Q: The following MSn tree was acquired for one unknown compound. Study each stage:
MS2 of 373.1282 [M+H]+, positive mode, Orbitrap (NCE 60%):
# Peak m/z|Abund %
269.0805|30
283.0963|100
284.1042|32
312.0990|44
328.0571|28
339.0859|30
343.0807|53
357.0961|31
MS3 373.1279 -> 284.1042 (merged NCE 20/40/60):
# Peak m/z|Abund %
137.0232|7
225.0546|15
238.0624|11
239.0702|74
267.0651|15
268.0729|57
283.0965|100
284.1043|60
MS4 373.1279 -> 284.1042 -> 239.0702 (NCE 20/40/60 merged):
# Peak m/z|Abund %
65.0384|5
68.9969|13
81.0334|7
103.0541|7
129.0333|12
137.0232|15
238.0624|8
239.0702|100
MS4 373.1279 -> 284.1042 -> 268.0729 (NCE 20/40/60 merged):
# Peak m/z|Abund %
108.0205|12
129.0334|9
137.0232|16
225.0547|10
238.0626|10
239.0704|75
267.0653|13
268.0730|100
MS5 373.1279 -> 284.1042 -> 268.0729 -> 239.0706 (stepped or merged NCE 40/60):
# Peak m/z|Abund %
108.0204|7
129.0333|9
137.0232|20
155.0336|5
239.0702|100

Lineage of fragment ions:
C20H21O7+ -(C3H5O3)-> C17H16O4+ -(C2H5O)-> C15H11O3+
C20H21O7+ -(C3H5O3)-> C17H16O4+ -(CH4)-> C16H12O4+ -(CHO)-> C15H11O3+
Question: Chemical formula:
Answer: C20H20O7
Question: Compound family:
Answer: Phenylpropanoids and polyketides > Flavonoids
Question: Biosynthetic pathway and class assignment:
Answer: Shikimates and Phenylpropanoids > Flavonoids > Flavones
Question: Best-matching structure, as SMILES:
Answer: COc1cc(OC)c2c(=O)cc(-c3cc(OC)c(OC)c(OC)c3)oc2c1
Question: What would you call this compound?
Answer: 5,7,3',4',5'-Pentamethoxyflavone
